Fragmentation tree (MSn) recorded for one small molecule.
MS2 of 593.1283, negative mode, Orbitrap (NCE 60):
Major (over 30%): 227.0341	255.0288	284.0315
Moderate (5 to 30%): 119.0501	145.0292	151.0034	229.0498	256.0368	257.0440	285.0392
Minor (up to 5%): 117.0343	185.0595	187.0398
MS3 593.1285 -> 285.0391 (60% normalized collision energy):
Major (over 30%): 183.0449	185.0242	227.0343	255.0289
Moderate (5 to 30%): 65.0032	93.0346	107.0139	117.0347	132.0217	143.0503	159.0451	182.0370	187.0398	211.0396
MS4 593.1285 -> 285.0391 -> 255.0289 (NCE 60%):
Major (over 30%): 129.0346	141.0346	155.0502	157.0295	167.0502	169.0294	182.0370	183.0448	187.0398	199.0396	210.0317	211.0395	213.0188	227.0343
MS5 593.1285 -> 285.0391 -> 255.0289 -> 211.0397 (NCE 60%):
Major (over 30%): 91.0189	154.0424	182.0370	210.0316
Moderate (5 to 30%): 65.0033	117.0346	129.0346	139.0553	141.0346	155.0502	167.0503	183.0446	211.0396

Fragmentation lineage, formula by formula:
C30H25O13- -(C15H16O7)-> C15H9O6- -(CH2O)-> C14H7O5- -(CO2)-> C13H7O3-
- State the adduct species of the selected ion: [M-H]-
- Composition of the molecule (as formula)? C30H26O13
- Which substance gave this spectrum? Tiliroside
- What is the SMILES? c1cc(O)ccc1C=CC(=O)OCC1OC(Oc2c(-c3ccc(O)cc3)oc3cc(O)cc(O)c3c2=O)C(O)C(O)C1O
